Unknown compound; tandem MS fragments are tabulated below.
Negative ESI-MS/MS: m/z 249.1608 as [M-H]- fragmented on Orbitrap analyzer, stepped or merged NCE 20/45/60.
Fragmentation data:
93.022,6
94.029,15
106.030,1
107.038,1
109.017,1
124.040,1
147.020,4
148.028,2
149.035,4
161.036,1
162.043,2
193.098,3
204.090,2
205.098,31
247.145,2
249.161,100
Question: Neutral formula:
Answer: C14H22N2O2
Question: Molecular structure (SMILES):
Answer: CC(C)CN(CC(C)C)C(=O)c1cncc(O)c1
